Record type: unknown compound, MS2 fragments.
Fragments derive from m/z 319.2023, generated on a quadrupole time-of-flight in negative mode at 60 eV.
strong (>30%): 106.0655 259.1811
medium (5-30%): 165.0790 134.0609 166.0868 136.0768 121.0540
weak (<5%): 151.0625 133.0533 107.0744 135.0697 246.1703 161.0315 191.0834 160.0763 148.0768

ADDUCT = [M-H]-
NEUTRAL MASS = 320.2100
PRECURSOR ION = C18H27N2O3-
FORMULA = C18H28N2O3
RDBE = 6
GROUPS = ester, amide, methoxy
SMILES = CCc1[nH]c(C(=O)N2CC(C)CCCC2C)c(C)c1C(=O)OC
